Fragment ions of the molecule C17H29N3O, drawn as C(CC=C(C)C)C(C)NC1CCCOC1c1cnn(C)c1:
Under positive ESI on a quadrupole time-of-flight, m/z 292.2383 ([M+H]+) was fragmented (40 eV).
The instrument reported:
69.070 222 C5H9+
83.049 125 C5H7O+
83.061 137 C4H7N2+
95.061 999 C5H7N2+
109.077 209 C6H9N2+
121.077 154 C7H9N2+
123.080 130 C8H11O+
135.093 99 C8H11N2+
137.072 240 C7H9N2O+
164.119 122 C9H14N3+
165.103 673 C9H13N2O+
167.119 179 C9H15N2O+
CCS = 169.7
